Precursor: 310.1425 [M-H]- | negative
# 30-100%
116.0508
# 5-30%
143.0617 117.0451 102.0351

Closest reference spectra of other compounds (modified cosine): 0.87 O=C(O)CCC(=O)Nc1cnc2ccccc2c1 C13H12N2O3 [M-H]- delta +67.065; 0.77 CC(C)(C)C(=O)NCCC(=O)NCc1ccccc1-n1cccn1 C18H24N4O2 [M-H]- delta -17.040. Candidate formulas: C15H17N7O (+1.0 ppm), C11H22FN3O6 (+1.6 ppm), C13H22N5O2P (-4.3 ppm), C14H22ClN5O (-4.9 ppm), C14H21N3O5 (+5.3 ppm); 29 CHNOPSFCl formulas within 10 ppm. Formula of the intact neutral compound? C15H17N7O. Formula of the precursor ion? C15H16N7O-. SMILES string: Cn1ncnc1CNC(=O)NCc1ccccc1-n1cccn1. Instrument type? Bruker timsTOF Pro 2. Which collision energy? 60 eV. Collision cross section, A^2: 173.4.
